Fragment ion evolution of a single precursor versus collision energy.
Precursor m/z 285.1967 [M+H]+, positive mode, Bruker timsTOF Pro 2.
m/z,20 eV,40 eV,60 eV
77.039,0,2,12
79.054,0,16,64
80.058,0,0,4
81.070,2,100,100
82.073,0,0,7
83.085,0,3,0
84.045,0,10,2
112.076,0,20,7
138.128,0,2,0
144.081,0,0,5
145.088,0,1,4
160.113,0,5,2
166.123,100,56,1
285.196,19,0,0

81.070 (C6H9+) becomes the base peak at high energy, while 166.123 (C10H16NO+) holds that role at low energy.
1. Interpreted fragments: 166.123 C10H16NO+, 112.076 C6H10NO+, 81.070 C6H9+, 79.054 C6H7+, 77.039 C6H5+
2. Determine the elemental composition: C18H24N2O
3. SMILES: CC(CNC(=O)C1CC=CCC1)N1CCc2ccccc21
